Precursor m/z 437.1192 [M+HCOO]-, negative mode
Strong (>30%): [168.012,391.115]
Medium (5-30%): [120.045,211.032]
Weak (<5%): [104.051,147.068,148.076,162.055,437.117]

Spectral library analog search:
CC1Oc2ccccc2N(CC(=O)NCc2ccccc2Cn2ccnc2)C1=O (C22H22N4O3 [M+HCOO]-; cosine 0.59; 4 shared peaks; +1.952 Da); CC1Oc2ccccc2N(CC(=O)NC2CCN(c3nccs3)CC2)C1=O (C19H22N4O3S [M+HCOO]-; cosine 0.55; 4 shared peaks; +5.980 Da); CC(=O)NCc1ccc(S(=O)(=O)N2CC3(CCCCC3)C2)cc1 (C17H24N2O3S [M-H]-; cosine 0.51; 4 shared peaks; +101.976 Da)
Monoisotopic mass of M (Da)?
392.1206
Which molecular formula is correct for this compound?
C19H21FN2O4S
Peak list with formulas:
391.115 C19H20FN2O4S-, 168.012 C7H6NO2S-, 148.076 C9H10NO-, 104.051 C7H6N-
Q: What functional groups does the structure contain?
amide, sulfonamide, benzene ring, morpholine, aryl fluoride
Annotation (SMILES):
CC(=O)NCc1ccc(S(=O)(=O)N2CCOCC2c2cccc(F)c2)cc1
Instrument:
Bruker timsTOF Pro 2
Collision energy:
stepped 20/40/60 eV
Collision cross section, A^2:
194.1
